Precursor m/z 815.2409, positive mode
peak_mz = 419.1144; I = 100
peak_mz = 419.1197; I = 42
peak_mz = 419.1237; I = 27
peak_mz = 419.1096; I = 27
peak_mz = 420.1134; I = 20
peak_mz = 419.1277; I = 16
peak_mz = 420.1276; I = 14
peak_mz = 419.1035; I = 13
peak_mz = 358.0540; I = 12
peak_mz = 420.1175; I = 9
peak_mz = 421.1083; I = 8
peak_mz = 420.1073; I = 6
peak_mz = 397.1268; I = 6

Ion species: [2M+Na]+
Chemical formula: C20H20N4O3S
Which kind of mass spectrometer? Bruker timsTOF Pro 2
Collision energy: 40 eV
